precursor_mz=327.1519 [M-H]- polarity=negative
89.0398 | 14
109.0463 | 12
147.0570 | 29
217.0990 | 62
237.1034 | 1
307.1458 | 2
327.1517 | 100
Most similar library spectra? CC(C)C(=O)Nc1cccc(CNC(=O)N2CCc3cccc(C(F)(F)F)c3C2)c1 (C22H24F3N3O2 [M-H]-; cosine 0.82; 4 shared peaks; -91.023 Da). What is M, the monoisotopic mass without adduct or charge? 328.1587. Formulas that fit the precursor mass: C19H21FN2O2 (+1.4 ppm), C16H22F2N2O3 (-2.0 ppm), C22H20N2O (+4.9 ppm), C14H19F3N6 (-9.6 ppm); 41 CHNOPSFCl formulas within 10 ppm. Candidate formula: C19H21FN2O2. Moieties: amide; benzene ring; aryl fluoride. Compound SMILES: c1ccc(NC(=O)CCC)c(C)c1NC(=O)c1cccc(C)c1F. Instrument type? Bruker timsTOF Pro 2. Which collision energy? 20/40/60 eV combined. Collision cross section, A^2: 186.2.
